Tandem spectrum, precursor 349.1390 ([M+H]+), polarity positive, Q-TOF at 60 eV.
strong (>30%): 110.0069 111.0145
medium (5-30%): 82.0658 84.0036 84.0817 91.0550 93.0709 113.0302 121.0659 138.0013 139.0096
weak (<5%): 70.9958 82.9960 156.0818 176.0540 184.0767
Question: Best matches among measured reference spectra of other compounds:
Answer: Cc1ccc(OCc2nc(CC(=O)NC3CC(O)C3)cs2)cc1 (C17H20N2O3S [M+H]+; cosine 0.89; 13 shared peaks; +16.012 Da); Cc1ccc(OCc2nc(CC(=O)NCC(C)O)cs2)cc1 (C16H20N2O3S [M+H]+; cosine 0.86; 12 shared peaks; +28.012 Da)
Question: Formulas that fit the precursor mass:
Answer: C19H25O2PS (+1.3 ppm), C18H21FN2O2S (+2.7 ppm), C10H26ClFN6S2 (-4.5 ppm); 84 CHNOPSFCl formulas within 10 ppm
Question: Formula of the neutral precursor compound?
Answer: C18H21FN2O2S
Question: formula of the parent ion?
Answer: C18H22FN2O2S+
Question: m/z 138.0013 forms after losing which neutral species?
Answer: C12H18FNO
Question: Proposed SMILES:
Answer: Cc1ccc(OCc2nc(CC(=O)NCC3(CF)CC3)cs2)cc1
